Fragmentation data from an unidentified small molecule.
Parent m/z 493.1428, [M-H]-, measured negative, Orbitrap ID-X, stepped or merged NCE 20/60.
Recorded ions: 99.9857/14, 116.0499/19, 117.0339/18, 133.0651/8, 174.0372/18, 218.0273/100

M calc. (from [M-H]-): 493.1428 + 1.0073 = 494.1501 Da
210 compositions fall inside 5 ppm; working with C26H26N2O6S (-2.2 ppm; RDBE 15).
Here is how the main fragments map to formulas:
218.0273 C11H8NO2S-, loss of C15H17NO4
133.0651 C9H9O-, loss of C17H16N2O5S
117.0339 C8H5O-, loss of C18H20N2O5S
116.0499 C8H6N-, loss of C18H19NO6S
99.9857 C3H2NOS-, loss of C23H23NO5
Portions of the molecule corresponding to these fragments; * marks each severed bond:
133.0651 *Oc1ccc2c(c1)CCC2
Verdict: Carindacillin, formula C26H26N2O6S, SMILES CC1(C)SC2C(NC(=O)C(C(=O)Oc3ccc4c(c3)CCC4)c3ccccc3)C(=O)N2C1C(=O)O.
What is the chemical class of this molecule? Amino acids, peptides, and analogues
